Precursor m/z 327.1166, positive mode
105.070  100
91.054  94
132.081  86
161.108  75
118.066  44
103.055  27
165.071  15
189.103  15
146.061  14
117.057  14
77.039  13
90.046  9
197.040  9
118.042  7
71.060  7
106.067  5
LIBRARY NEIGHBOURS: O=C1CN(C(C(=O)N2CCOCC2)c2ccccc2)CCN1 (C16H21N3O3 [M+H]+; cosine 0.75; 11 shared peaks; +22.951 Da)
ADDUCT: [M+H]+
FORMULA: C18H18N2O2S
SMILES: O=C1CN(C(=O)C(Sc2ccccc2)c2ccccc2)CCN1
INSTRUMENT: Bruker timsTOF Pro 2
COLLISION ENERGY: 60 eV
CCS: 173.7
